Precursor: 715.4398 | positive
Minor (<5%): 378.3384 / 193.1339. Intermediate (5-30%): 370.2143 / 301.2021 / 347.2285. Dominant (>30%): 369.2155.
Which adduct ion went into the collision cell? [2M+Na]+. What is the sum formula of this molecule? C20H30N2O3. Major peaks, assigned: 369.2155 C20H30N2NaO3+. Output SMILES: O=C(Cc1cccc(O)c1)N1CCC(CCCN2CCOCC2)CC1. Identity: 2-(3-hydroxyphenyl)-1-{4-[3-(morpholin-4-yl)propyl]piperidin-1-yl}ethan-1-one. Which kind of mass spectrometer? Bruker timsTOF Pro 2. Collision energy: 60 eV. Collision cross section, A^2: 276.7.
